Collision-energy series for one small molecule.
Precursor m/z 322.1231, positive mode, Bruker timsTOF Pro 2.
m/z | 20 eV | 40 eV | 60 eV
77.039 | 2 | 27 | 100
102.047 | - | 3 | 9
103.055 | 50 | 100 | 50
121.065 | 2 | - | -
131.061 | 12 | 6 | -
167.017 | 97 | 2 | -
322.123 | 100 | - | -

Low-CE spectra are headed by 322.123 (C15H20N3O3S+); high-CE spectra are headed by 77.039 (C6H5+).
{"adduct": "[M+H]+", "fragments": "167.017 C8H7O2S+; 103.055 C8H7+; 77.039 C6H5+", "formula": "C15H19N3O3S", "smiles": "C=Cc1ccc(S(=O)(=O)Nc2nnc(CCC(C)C)o2)cc1"}
